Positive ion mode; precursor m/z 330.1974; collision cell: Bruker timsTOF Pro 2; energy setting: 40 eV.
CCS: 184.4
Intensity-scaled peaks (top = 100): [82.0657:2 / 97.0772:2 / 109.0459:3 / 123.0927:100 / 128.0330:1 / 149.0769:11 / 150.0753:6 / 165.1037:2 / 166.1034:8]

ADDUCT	[M+H]+
NEUTRAL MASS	329.1903
PRECURSOR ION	C19H25FN3O+
FRAGMENTS	166.1034 C10H13FN+; 149.0769 C10H10F+
DIAGNOSTIC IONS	109.0459 = fluorobenzyl
FORMULA	C19H24FN3O
RDBE	9
GROUPS	amide; benzene ring; pyrazole; aryl fluoride
SMILES	Cc1n[nH]c(C)c1C(C)CC(=O)N1CCc2cc(F)ccc2C1C
